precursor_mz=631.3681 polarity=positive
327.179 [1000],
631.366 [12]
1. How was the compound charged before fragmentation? [2M+Na]+
2. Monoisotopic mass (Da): 304.1899
3. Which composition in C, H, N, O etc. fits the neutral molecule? C16H24N4O2
4. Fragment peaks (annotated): 327.179 C16H24N4NaO2+
5. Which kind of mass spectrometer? Bruker timsTOF Pro 2
6. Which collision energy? 20/40/60 eV combined
7. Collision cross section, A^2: 258.0
